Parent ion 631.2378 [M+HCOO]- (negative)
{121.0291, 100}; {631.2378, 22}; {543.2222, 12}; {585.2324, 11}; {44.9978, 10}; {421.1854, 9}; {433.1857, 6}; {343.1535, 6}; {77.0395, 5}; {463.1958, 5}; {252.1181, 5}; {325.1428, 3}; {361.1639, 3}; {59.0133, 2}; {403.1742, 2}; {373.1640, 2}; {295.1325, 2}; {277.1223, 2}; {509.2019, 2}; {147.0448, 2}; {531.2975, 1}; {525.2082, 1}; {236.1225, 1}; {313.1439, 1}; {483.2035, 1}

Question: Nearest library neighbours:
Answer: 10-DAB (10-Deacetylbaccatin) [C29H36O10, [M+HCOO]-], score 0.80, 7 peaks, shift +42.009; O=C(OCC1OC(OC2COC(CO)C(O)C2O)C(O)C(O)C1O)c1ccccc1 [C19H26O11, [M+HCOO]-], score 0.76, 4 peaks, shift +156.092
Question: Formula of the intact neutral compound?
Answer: C31H38O11
Question: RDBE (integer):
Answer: 13
Question: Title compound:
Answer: Baccatin III
Question: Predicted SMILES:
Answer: C1(C)=C2C(OC(C)=O)C(=O)C3(C)C(O)CC4OCC4(OC(C)=O)C3C(OC(=O)c3ccccc3)C(O)(CC1O)C2(C)C
Question: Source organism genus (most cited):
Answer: Taxus
Question: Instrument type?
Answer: Orbitrap ID-X, MSn scans merged into one pseudo-MS2
Question: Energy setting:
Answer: NCE 15/20/40/60 merged
